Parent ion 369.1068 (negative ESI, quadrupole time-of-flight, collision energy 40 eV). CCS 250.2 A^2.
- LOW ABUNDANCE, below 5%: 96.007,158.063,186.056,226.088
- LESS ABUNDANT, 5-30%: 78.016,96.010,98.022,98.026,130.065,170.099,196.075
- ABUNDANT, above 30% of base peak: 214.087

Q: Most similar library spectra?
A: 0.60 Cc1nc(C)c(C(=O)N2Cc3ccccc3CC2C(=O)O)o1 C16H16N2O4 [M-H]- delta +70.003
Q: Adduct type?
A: [M-H]-
Q: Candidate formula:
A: C17H17F3N2O4
Q: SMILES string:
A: O=C(O)C1CN(C(=O)C2CC(=O)N(CC(F)(F)F)C2)Cc2ccccc21
